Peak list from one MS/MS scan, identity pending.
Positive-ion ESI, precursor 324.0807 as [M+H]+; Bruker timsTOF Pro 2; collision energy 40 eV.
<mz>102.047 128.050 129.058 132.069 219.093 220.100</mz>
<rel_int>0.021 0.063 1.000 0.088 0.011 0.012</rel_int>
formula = C17H13N3O2S
smiles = N#CCc1ccc(NS(=O)(=O)c2ccc3ncccc3c2)cc1
